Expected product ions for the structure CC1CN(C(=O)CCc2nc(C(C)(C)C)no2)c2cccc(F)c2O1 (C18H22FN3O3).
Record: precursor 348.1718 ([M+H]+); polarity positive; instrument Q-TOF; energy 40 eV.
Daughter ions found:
125.036,7; 138.035,29 "C7H5FNO+"; 152.052,16 "C8H7FNO+"; 154.031,10 "C7H5FNO2+"; 166.067,37 "C9H9FNO+"; 168.082,84 "C9H11FNO+"; 180.082,50 "C10H11FNO+"; 194.062,21 "C10H9FNO2+"; 194.098,6 "C11H13FNO+"; 204.082,25 "C12H11FNO+"; 222.093,100 "C12H13FNO2+"; 250.088,53
